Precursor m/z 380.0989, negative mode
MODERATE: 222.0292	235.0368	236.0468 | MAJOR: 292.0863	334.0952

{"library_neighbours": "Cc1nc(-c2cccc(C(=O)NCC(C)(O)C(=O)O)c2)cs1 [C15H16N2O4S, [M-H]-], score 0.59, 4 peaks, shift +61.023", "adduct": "[M+HCOO]-", "candidate_formulas": "C10H18N5O6P (+3.7 ppm), C15H12F3N5O (+3.9 ppm), C12H22ClF3NO2P (-6.5 ppm), C20H17NO2S (+8.0 ppm), C14H20ClF2N3S (-8.2 ppm); 70 CHNOPSFCl formulas within 10 ppm", "formula": "C15H12F3N5O", "groups": "amide; secondary amine; nitrile; benzene ring; pyridine; piperazine; aryl fluoride", "smiles": "N#Cc1cnc2c(F)c(F)c(F)cc2c1N1CCNC(C(N)=O)C1", "instrument": "Bruker timsTOF Pro 2", "collision_energy": "20 eV", "ccs": "178.8"}
